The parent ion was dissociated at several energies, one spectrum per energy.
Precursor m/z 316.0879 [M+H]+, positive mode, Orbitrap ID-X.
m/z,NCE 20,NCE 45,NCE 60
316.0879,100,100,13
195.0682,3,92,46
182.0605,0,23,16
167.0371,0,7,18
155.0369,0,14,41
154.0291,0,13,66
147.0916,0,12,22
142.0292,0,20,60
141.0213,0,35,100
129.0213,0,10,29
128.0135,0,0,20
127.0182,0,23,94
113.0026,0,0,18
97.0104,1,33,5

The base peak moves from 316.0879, C13H19ClN3O2S+, at the lowest energy to 141.0213, C6H6ClN2+, at the highest.
{"fragments": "195.0682 C10H12ClN2+; 167.0371 C8H8ClN2+; 155.0369 C7H8ClN2+; 147.0916 C9H11N2+; 141.0213 C6H6ClN2+; 129.0213 C5H6ClN2+", "formula": "C13H18ClN3O2S", "smiles": "O=S(=O)(NC1CCCN(c2ccncc2Cl)C1)C1CC1"}
